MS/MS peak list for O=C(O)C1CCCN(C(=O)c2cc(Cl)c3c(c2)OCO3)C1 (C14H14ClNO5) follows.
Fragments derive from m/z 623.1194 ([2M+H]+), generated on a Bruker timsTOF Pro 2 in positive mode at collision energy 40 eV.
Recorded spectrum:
312.0634	100
182.9847	53
294.0538	14
112.0758	9
